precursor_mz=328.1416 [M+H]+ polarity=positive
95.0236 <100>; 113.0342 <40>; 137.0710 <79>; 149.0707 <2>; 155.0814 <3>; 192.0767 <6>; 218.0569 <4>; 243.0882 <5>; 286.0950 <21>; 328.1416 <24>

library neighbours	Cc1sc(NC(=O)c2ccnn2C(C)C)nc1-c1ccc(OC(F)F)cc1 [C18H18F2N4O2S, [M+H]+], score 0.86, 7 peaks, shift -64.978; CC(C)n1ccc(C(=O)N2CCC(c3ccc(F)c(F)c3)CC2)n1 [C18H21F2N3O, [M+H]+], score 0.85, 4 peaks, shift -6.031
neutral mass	327.1331
candidate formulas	C13H18FN5O4 (+0.1 ppm), C13H24ClF2N3S (-1.3 ppm), C13H26FNO3S2 (+1.6 ppm), C16H17N5O3 (+3.6 ppm), C8H18F5N5O3 (+4.1 ppm); 20 CHNOPSFCl formulas within 5 ppm
formula	C16H17N5O3
smiles	COc1cccc(-c2nnc(NC(=O)c3ccnn3C(C)C)o2)c1
instrument	Orbitrap ID-X
collision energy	NCE 20/30/60 merged
